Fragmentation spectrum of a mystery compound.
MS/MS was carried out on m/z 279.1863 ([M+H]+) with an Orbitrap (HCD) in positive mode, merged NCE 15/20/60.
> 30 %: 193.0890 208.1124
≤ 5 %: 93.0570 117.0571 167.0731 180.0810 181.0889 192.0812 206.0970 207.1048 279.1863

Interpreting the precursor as [M+H]+ gives M = 279.1863 - 1.0073, i.e. 278.1790 Da.
Within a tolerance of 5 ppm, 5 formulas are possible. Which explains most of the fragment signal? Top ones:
C16H23FN2O -1.5 ppm, 0%
C19H22N2 +2.6 ppm, 97%
C18H27Cl -4.0 ppm, 0%
C9H20F2N8 +4.0 ppm, 69%
C11H26N4O2S +4.9 ppm, 0%
Selected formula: C19H22N2 (error +2.6 ppm, RDBE 10).
Fragment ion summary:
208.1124 C15H14N+, loss of pyrrolidine (C4H9N)
207.1048 C15H13N+, loss of C4H10N
193.0890 C14H11N+, loss of C5H12N
192.0812 C14H10N+, loss of C5H13N
Proposed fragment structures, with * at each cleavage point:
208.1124 *CC=C(c1ccc(C)cc1)c1ccccn1
207.1048 *CC=C(c1ccc(C)cc1)c1ccccn1
193.0890 *C=C(c1ccc(C)cc1)c1ccccn1
192.0812 *C=C(c1ccc(C)cc1)c1ccccn1
Assigned: triprolidine / C19H22N2 / Cc1ccc(C(=CCN2CCCC2)c2ccccn2)cc1
